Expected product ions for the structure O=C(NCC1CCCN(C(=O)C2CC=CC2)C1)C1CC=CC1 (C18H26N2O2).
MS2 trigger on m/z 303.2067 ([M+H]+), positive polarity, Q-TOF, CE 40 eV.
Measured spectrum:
m/z 98.097 = 100 (C6H12N+) | 209.165 = 66 (C12H21N2O+) | 67.054 = 57 (C5H7+) | 115.123 = 50 (C6H15N2+) | 96.081 = 14 (C6H10N+) | 192.139 = 11 (C12H18NO+) | 95.049 = 11 (C6H7O+) | 65.039 = 6 (C5H5+) | 191.154 = 6 (C12H19N2+) | 108.081 = 6 (C7H10N+) | 141.103 = 3 (C7H13N2O+) | 81.070 = 3 (C6H9+).
